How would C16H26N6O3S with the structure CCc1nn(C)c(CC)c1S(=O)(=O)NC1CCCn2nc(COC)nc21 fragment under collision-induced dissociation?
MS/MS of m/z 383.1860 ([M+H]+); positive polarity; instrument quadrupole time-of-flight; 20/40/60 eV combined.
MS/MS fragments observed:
# m/e  rel_int  label
109.0769  47  C6H9N2+
134.0721  56  C7H8N3+
136.0879  199  C7H10N3+
137.1081  52  C8H13N2+
139.1238  25  C8H15N2+
151.0987  112  C7H11N4+
155.0645  21  C7H11N2S+
166.0984  233  C8H12N3O+
199.0556  23
201.0701  287
213.0448  31
351.1607  92  C15H23N6O2S+
383.1871  999  C16H27N6O3S+
CCS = 189.7
